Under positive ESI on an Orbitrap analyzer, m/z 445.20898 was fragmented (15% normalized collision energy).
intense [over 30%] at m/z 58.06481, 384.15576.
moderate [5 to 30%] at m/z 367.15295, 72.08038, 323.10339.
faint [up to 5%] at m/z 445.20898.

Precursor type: [M+H]+. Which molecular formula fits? C22H28N4O6. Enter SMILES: C[N+](C)([O-])CCNc1ccc(NCC[N+](C)(C)[O-])c2c1C(=O)c1c(O)ccc(O)c1C2=O. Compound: Banoxantrone.
